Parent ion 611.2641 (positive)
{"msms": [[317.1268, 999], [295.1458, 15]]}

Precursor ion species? [2M+Na]+. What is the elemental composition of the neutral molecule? C18H18N2O2. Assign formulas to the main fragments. 317.1268 C18H18N2NaO2+. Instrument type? Bruker timsTOF Pro 2. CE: 40 eV. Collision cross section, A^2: 246.5.
